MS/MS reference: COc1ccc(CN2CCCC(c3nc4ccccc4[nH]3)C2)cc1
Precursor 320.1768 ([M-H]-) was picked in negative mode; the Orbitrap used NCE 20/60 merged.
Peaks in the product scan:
strong (>30%): 320.1767 [C20H22N3O-] 143.0610 [C9H7N2-]
medium (5-30%): 198.1032 [C12H12N3-]
weak (<5%): 106.0419 185.1082 [C12H13N2-]
